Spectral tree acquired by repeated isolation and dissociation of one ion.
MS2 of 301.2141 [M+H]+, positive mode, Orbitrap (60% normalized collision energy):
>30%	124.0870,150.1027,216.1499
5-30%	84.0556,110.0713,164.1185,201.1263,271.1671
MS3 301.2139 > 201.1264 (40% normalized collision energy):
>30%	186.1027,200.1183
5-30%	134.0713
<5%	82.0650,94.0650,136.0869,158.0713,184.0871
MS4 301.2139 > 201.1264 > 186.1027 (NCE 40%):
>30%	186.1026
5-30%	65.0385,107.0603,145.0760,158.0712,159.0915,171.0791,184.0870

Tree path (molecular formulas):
C16H25N6+ -(C4H10N3)-> C12H15N3+ -(CH3)-> C11H12N3+
Formula	C16H24N6
Smiles	Cn1cnnc1C1CCN(c2nccc(C(C)(C)C)n2)CC1
